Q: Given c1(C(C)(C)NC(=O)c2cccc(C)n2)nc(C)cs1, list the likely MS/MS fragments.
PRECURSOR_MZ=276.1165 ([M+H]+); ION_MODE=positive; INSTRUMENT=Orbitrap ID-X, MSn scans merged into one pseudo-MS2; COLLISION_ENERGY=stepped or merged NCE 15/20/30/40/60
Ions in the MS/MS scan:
strong (>30%): 140.0526 [C7H10NS+]
medium (5-30%): 44.9794 73.0107 110.0601 137.0707 [C7H9N2O+]
weak (<5%): 65.0385 68.0495 [C4H6N+] 100.0216 [C4H6NS+] 112.0217
